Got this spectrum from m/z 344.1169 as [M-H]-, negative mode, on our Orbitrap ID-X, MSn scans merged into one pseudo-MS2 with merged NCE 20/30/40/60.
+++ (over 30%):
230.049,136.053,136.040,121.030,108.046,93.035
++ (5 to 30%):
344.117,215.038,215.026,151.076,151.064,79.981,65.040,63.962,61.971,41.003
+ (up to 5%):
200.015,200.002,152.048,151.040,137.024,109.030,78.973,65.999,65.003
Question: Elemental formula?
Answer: C15H23NO6S
Question: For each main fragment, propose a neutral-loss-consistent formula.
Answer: 230.049 C9H12NO4S-, 215.038 C9H11O4S-, 215.026 C8H9NO4S-, 151.076 C9H11O2-, 136.053 C8H8O2-, 93.035 C6H5O-, 79.981 H2NO2S-, 63.962 O2S-
Question: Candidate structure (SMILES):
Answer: COc1cc(C)c(S(=O)(=O)NC(C(=O)O)C(C)(C)C)cc1OC
Question: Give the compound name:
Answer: (2S)-2-(4,5-dimethoxy-2-methylbenzenesulfonamido)-3,3-dimethylbutanoic acid
